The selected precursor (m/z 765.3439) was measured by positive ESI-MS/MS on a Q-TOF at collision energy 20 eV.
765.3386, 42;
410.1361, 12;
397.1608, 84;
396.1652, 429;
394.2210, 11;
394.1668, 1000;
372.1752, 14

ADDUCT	[2M+Na]+
FORMULA	C21H26ClN3O
